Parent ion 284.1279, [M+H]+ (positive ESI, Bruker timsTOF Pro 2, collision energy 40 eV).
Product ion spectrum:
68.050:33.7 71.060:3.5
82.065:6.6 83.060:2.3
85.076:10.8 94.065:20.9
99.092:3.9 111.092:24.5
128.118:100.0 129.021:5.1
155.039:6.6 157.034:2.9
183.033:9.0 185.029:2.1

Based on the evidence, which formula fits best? C12H18ClN5O. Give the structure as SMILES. CC(C(=O)Nc1ccc(Cl)cn1)N1CC(N)C(N)C1. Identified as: rac-N-(5-chloropyridin-2-yl)-2-[(3R,4R)-3,4-diaminopyrrolidin-1-yl]propanamide.
